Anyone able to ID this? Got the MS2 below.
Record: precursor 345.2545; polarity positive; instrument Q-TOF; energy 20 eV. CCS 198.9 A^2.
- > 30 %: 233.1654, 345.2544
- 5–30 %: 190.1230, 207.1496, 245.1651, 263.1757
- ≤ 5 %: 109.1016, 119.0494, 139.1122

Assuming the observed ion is [M+H]+, M is 345.2545 - 1.0073 = 344.2472 Da.
How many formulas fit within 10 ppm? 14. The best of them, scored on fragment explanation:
C21H32N2O2 +2.5 ppm, 100%
C11H30F2N8O2 +3.6 ppm, 19%
C16H33ClN6 +4.9 ppm, 74%
C14H29FN8O +6.9 ppm, 24%
The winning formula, C21H32N2O2, shows a +2.5 ppm deviation and RDBE 7.
Can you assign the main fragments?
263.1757 C15H23N2O2+, loss of C6H10
245.1651 C15H21N2O+, loss of C6H12O
233.1654 C14H21N2O+, loss of C7H12O
207.1496 C12H19N2O+, loss of C9H14O
190.1230 C12H16NO+, loss of C9H17NO
139.1122 C9H15O+, loss of C12H18N2O
109.1016 C8H13+, loss of C13H20N2O2
Q: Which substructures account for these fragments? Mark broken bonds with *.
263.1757 *OCCC(*)NCc1cccc(C(=O)NC(C)CC)c1
207.1496 *NCc1cccc(C(=O)NC(C)CC)c1
190.1230 *Cc1cccc(C(=O)NC(C)CC)c1
139.1122 *C1CCOC2(CCCC2)C1
Hence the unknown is CCC(C)NC(=O)c1cccc(CNC2CCOC3(CCCC3)C2)c1, corresponding to C21H32N2O2.
